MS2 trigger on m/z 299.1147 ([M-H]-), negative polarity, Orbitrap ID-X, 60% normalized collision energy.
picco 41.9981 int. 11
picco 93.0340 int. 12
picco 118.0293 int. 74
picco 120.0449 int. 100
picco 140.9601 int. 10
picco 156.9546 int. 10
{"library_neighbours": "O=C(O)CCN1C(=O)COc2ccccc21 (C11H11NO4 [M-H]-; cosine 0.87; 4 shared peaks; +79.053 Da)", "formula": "C15H16N4O3", "diagnostic_ions": "41.9981 = cyanate", "rdbe": "10", "smiles": "CC(C)n1cc(NC(=O)c2ccc3c(c2)NC(=O)CO3)cn1"}
